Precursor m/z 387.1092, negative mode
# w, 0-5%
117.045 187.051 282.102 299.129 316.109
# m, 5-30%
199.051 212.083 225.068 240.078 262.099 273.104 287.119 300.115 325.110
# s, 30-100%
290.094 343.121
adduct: [M-H]-
neutral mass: 388.1172
candidate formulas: C11H14F2N10O4 (-0.7 ppm), C21H16N4O4 (-1.7 ppm), C11H25N4O7PS (-4.3 ppm), C16H28Cl2FO3P (+7.1 ppm), C17H22ClFN2O5 (-9.4 ppm); 153 CHNOPSFCl formulas within 10 ppm
formula: C21H16N4O4
precursor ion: C21H15N4O4-
smiles: C1(=O)CCC2(C(=O)O)N1c1c(C)cccc1-c1nc(=O)c(-c3ccccc3)nn12
instrument: Bruker timsTOF Pro 2
collision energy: 20 eV
ccs: 191.9
